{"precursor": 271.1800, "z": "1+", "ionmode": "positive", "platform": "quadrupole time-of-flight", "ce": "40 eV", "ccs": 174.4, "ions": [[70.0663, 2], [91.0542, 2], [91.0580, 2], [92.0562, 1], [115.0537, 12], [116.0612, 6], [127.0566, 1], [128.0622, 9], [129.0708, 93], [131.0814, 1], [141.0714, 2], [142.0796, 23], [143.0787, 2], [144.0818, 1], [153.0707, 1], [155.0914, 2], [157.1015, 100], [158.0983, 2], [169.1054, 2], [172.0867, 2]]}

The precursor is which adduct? [M+H]+. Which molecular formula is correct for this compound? C17H22N2O. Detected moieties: amide; secondary amine; benzene ring. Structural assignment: O=C(CNC1CC1)NC1CC2CCCc3cccc1c32.
